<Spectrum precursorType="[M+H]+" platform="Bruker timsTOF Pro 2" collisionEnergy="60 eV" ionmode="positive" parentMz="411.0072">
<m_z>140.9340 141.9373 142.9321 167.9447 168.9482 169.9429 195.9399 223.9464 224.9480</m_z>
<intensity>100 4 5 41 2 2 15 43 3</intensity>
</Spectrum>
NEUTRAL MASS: 409.9990
PRECURSOR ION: C16H11BrF3N4O+
FRAGMENTS: 223.9464 C7H3BrN3O+
FORMULA: C16H10BrF3N4O
RDBE: 12
GROUPS: amide, benzene ring, trifluoromethyl, aryl bromide
SMILES: O=C(c1cc(Br)cc2nn[nH]c12)N1CCc2c1cccc2C(F)(F)F
